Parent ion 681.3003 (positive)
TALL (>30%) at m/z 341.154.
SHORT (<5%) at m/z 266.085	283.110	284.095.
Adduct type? [2M+H]+. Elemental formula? C16H24N2O4S. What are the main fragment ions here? 284.095 C13H18NO4S+. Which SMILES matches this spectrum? CC(CO)NS(=O)(=O)c1ccc(C(=O)N2CCC(C)(C)C2)cc1. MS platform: Bruker timsTOF Pro 2. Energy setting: 40 eV. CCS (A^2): 264.1.
